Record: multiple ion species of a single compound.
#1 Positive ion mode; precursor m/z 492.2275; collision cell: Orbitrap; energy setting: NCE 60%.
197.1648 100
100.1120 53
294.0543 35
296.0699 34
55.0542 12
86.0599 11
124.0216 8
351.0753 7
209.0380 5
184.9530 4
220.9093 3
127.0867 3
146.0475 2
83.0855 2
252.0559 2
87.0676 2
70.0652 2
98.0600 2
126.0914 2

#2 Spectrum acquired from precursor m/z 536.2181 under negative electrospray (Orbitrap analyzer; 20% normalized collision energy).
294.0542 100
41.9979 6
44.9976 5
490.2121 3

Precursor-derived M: 491.2202 from 492.2275 as [M+H]+, 491.2199 from 536.2181 as [M+HCOO]-.
1. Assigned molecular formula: C23H33N5O5S
2. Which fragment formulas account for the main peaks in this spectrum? from the [M+HCOO]- precursor, 294.0542 C12H12N3O4S-, 41.9979 CNO-
3. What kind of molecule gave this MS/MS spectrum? Benzene and substituted derivatives / Benzenesulfonamides
4. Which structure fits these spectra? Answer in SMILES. CC(CCNC(=O)c1nnc(-c2ccc(S(=O)(=O)N3CCOCC3)cc2)o1)N1CCCCCC1
5. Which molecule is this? N-[3-(AZEPAN-1-YL)BUTYL]-5-[4-(MORPHOLINE-4-SULFONYL)PHENYL]-1,3,4-OXADIAZOLE-2-CARBOXAMIDE
